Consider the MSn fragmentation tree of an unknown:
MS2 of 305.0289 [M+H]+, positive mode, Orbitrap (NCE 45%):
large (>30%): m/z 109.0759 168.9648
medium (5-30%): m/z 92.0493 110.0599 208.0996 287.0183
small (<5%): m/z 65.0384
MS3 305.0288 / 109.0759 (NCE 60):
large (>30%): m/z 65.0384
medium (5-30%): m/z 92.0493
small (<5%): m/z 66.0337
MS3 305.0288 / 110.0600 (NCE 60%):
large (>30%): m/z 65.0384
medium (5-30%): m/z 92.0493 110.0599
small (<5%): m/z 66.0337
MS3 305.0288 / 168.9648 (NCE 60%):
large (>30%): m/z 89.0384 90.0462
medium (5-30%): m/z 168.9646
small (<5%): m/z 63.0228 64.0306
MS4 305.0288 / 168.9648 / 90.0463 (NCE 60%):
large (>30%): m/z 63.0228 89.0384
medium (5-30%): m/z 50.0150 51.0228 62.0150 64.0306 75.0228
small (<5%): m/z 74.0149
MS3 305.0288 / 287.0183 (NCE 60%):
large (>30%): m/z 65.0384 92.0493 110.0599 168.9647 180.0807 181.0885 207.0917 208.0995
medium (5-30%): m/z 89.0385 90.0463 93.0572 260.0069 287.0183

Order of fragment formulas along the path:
C14H14BrN2O+, minus C8H5BrO gives C6H9N2+
C14H14BrN2O+, minus C7H8N2O gives C7H6Br+, minus Br gives C7H6+
C14H14BrN2O+, minus H2O gives C14H12BrN2+
Question: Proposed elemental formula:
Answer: C14H13BrN2O
Question: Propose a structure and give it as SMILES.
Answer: Cc1cccc(NC(=O)Cc2ccc(Br)cc2)n1
